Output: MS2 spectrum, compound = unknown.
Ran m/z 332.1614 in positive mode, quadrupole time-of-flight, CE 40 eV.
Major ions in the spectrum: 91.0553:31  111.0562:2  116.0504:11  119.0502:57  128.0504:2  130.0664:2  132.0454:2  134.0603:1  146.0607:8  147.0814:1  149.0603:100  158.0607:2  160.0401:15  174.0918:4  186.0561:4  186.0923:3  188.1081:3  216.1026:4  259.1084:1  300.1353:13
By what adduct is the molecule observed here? [M+H]+. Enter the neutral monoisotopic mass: 331.1532. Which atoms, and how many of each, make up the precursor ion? C17H22N3O4+. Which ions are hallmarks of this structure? 91.0553 = benzyl/tropylium. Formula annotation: C17H21N3O4. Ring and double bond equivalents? 9. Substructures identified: amide; methoxy; benzene ring; morpholine. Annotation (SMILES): COCc1ccccc1C(=O)N1CC(C)OC(c2nnc(C)o2)C1.
